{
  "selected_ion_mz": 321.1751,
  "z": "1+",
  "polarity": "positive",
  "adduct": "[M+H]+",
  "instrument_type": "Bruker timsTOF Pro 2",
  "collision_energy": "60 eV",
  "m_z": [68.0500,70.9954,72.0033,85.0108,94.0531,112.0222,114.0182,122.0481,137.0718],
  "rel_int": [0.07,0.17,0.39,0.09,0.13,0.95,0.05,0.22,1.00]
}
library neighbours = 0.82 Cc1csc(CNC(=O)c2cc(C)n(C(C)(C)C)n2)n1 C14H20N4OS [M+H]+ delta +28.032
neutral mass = 320.1671
candidate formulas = C16H24N4OS (+2.3 ppm), C14H29N2O2PS (-2.8 ppm), C13H28N4OS2 (-8.2 ppm), C8H23ClF2N8O (+8.4 ppm), C13H20N8O2 (-9.7 ppm); 27 CHNOPSFCl formulas within 10 ppm
formula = C16H24N4OS
fragments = 137.0718 C7H9N2O+; 112.0222 C5H6NS+
smiles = Cc1csc(CNC(=O)c2cc(C(C)C)n(C(C)(C)C)n2)n1
